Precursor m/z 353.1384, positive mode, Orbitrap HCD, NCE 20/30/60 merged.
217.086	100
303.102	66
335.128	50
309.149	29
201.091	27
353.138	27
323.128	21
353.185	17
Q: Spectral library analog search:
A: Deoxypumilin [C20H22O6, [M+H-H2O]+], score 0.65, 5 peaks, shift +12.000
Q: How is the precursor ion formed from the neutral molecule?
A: [M+H-H2O]+
Q: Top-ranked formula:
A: C21H22O6
Q: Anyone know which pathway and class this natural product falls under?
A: Polyketides / Aromatic polyketides
Q: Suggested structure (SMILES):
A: c12c(ccc(C=CC(C)(C)O)c1OC)Oc1c(O)cc(C)cc1COC2=O
Q: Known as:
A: 6-hydroxy-2-(3-hydroxy-3-methylbut-1-enyl)-1-methoxy-8-methyl-10H-benzo[b][1,5]benzodioxocin-12-one
